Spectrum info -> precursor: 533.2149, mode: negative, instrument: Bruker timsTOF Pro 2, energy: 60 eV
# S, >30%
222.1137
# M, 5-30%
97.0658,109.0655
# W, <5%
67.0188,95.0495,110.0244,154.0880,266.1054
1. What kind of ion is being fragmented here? [2M-H]-
2. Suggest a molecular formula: C13H17NO5
3. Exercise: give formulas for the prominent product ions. 222.1137 C12H16NO3-; 109.0655 C7H9O-; 97.0658 C6H9O-
4. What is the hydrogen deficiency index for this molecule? 6
5. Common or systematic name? 5-{[(2-hydroxycyclohexyl)methyl]carbamoyl}furan-2-carboxylic acid
6. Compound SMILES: O=C(O)c1ccc(C(=O)NCC2CCCCC2O)o1
